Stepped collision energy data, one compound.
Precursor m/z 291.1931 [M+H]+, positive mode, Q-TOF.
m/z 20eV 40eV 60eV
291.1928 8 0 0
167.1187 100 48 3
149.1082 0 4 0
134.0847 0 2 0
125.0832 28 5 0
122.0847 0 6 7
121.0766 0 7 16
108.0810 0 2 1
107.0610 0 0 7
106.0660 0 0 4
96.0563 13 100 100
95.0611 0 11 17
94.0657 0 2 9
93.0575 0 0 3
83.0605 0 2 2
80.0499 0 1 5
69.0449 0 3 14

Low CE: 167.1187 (C9H15N2O+) most intense. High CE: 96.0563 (C4H6N3+) most intense.
- Provide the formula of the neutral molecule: C14H22N6O
- Propose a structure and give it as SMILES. Cn1ncc(CNCC2CCCOC2c2ccnn2C)n1
